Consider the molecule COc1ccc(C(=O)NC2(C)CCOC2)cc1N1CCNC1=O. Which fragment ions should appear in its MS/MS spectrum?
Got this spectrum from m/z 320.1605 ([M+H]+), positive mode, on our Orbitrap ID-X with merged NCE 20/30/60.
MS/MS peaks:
medium (5–30 %): 320.161 [C16H22N3O4+] / 218.093 [C11H12N3O2+] / 191.082 [C10H11N2O2+] / 176.058 [C9H8N2O2+] / 148.076 [C9H10NO+] / 133.052 [C8H7NO+] / 117.057 [C8H7N+] | large (> 30 %): 219.077 [C11H11N2O3+]
